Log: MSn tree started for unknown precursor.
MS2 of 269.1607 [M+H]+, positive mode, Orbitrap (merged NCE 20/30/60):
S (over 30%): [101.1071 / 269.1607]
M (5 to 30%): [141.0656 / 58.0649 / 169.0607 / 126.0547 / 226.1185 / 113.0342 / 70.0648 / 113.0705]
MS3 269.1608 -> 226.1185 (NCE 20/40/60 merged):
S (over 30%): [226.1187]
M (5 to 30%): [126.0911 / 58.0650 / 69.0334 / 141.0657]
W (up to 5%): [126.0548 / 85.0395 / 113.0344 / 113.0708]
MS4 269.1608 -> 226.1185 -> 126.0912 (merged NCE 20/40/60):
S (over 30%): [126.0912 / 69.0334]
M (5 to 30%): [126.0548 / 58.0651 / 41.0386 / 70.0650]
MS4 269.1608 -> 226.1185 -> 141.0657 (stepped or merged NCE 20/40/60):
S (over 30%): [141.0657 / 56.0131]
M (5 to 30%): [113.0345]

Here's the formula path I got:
C12H21N4O3+ -(C2H5N)-> C10H16N3O3+ -(C3H4N2O2)-> C7H12NO+
C12H21N4O3+ -(C2H5N)-> C10H16N3O3+ -(C4H7NO)-> C6H9N2O2+
Formula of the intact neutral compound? C12H20N4O3
Deduced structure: CN1CCN(C(=O)CCCN2C(=O)CNC2=O)CC1
